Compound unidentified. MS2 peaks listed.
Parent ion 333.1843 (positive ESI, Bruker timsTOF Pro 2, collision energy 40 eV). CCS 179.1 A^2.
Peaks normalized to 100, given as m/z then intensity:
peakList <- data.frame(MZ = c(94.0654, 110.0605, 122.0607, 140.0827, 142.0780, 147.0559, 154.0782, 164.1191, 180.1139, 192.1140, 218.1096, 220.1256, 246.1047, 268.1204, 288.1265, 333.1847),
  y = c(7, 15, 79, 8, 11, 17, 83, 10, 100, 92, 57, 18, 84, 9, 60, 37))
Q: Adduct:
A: [M+H]+
Q: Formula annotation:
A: C16H21FN6O
Q: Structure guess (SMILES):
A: CCc1ncnc(N2CCC(c3cc(O)nc(N(C)C)n3)C2)c1F
